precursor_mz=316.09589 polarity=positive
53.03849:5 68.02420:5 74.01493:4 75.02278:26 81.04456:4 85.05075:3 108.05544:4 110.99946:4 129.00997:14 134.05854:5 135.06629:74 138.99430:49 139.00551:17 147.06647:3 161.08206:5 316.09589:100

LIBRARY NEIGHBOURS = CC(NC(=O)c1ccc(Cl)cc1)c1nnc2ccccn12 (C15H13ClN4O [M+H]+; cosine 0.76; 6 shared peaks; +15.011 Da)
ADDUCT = [M+H]+
FORMULA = C15H14ClN5O
GROUPS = amide; benzene ring; pyrimidine; aryl chloride
SMILES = O=C(NCCCc1cnc2ncnn2c1)c1cccc(Cl)c1
INSTRUMENT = Orbitrap ID-X, MSn scans merged into one pseudo-MS2
COLLISION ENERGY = merged NCE 20/40/45/60
